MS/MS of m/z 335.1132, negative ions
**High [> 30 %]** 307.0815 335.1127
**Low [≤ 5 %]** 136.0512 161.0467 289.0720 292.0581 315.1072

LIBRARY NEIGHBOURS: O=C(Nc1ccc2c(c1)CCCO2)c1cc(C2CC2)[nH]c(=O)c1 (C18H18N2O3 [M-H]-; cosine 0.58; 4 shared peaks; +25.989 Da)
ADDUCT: [M-H]-
NEUTRAL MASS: 336.1198
FORMULA: C16H15F3N4O
SMILES: Nc1ncncc1C(=O)NC1(c2cccc(C(F)(F)F)c2)CCC1
INSTRUMENT: Bruker timsTOF Pro 2
COLLISION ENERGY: 20 eV
CCS: 176.1
